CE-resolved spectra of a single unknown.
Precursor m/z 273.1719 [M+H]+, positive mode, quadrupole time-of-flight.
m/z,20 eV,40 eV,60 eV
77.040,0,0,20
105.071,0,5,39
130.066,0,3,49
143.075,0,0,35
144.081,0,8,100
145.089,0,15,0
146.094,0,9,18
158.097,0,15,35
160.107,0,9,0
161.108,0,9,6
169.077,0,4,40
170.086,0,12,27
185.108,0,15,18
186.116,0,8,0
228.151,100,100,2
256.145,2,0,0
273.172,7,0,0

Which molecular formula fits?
C15H20N4O
Please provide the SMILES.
Cc1cc(C)cc(-n2nc(NC(C)C(N)=O)cc2C)c1
